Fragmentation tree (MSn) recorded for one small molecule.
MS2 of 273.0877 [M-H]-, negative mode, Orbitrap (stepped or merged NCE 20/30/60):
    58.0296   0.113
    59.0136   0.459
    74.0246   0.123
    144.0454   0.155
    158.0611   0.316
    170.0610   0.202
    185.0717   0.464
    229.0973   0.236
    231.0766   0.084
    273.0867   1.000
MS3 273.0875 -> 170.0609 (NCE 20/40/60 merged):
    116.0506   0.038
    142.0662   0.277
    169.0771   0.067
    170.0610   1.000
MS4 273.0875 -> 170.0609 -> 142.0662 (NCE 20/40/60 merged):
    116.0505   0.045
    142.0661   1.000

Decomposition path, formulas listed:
C14H13N2O4- -(C3H5NO3)-> C11H8NO- -(CO)-> C10H8N-
1. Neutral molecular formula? C14H14N2O4
2. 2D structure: CC(=O)NC(Cc1c[nH]c2ccccc(=O)c12)C(=O)O
